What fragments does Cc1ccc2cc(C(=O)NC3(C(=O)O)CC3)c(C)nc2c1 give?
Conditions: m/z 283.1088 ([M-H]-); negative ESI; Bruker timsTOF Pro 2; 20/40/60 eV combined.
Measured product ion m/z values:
> '283.108': 999
> '156.082': 910
> '210.080': 765
> '239.118': 673
> '209.071': 35
> '237.105': 29
> '170.097': 25
Collision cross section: 176.3
